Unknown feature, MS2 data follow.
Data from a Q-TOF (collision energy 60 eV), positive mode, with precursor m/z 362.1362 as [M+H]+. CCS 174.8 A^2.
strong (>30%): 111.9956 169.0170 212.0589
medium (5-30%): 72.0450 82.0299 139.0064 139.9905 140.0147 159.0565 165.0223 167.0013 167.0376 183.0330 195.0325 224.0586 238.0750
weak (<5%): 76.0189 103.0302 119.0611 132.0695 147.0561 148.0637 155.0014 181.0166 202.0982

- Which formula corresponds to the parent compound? C17H20ClN5O2
- Molecular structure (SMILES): CN(C)C(=O)c1cnc(N2CCC(Oc3cnccn3)CC2)c(Cl)c1
